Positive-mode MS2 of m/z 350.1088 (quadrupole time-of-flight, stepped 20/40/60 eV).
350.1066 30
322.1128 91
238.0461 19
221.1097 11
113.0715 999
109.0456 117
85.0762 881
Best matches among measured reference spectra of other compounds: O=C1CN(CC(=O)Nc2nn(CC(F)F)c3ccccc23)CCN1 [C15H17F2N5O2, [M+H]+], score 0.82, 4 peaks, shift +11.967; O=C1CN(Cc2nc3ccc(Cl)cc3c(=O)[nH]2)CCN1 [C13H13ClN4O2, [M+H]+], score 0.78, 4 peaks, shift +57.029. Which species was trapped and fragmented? [M+H]+. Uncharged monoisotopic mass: 349.1009. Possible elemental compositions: C15H16FN5O2S (+1.9 ppm), C12H14F3N5O4 (+5.0 ppm), C10H23NO10S (-7.9 ppm); 85 CHNOPSFCl formulas within 10 ppm. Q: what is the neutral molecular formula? C15H16FN5O2S. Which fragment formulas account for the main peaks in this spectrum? 322.1128 C14H17FN5OS+; 113.0715 C5H9N2O+; 109.0456 C7H6F+; 85.0762 C4H9N2+. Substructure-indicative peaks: 109.0456 = fluorobenzyl. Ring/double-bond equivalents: 10. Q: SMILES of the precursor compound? O=C1CN(Cc2nnc(C(=O)NCc3ccc(F)cc3)s2)CCN1.
